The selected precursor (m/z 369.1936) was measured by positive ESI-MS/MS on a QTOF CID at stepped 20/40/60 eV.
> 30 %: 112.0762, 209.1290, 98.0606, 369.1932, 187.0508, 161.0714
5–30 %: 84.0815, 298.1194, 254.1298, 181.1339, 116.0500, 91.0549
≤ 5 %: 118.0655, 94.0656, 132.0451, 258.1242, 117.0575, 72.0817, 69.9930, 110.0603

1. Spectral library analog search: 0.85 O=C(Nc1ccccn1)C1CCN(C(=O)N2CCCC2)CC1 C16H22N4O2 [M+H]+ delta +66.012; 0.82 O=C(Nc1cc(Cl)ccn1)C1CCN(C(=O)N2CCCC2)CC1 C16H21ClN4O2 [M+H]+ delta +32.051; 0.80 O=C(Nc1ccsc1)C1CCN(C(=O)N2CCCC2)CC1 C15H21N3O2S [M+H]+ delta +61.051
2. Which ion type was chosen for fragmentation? [M+H]+
3. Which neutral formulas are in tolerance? C20H24N4O3 (+4.0 ppm), C12H25F5N4O3 (+4.5 ppm), C13H29FN6OS2 (+9.5 ppm), C15H33N2O4PS (-9.6 ppm); 57 CHNOPSFCl formulas within 10 ppm
4. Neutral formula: C20H24N4O3
5. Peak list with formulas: 209.1290 C11H17N2O2+, 187.0508 C10H7N2O2+, 161.0714 C9H9N2O+, 112.0762 C6H10NO+, 98.0606 C5H8NO+
6. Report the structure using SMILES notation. O=C(Nc1nc(-c2ccccc2)co1)C1CCN(C(=O)N2CCCC2)CC1
